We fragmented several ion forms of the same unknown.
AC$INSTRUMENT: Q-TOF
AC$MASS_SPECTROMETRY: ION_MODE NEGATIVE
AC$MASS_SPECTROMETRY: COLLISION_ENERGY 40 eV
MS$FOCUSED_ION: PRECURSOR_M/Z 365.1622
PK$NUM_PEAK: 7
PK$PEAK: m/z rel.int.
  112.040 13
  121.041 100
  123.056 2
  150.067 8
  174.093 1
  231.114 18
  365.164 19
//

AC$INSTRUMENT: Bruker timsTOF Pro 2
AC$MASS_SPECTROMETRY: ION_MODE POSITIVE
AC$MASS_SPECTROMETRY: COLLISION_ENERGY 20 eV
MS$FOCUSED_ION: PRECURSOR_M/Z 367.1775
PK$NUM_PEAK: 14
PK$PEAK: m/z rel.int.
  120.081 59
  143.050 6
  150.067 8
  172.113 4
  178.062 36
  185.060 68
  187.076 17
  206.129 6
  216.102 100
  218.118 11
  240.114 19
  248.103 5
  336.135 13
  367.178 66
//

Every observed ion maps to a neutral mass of 366.1695 from 365.1622 as [M-H]-; 366.1702 from 367.1775 as [M+H]+.
{"formula": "C20H22N4O3", "fragments": "from the [M+H]+ precursor, 240.114 C14H14N3O+, 216.102 C13H14NO2+, 185.060 C12H9O2+, 178.062 C8H8N3O2+, 120.081 C8H10N+", "name": "1-methyl-5-{4-oxo-3H,4H,5H,6H,7H,8H-pyrido[4,3-d]pyrimidine-6-carbonyl}-6-phenylpiperidin-2-one", "smiles": "CN1C(=O)CCC(C(=O)N2CCc3nc[nH]c(=O)c3C2)C1c1ccccc1"}
